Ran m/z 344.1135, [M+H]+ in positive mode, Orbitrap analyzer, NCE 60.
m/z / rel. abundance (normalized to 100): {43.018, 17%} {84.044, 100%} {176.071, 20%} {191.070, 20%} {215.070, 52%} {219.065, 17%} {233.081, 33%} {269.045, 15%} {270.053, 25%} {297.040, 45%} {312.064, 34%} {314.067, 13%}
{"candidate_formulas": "C11H23ClN3O5P (-0.5 ppm), C18H17NO6 (+1.9 ppm), C13H24Cl2FN3S (+3.0 ppm); 34 CHNOPSFCl formulas within 5 ppm", "formula": "C18H17NO6", "np_class": "Polyketides; Aromatic polyketides; Usnic acid and derivatives", "groups": "ketone; phenol; benzene ring", "smiles": "CC(=O)c1c(O)c(C)c(O)c2c1OC1=CC(=O)C(=C(C)N)C(=O)C12C", "name": "Usenamine A", "reported_from": "Dolichousnea longissima"}
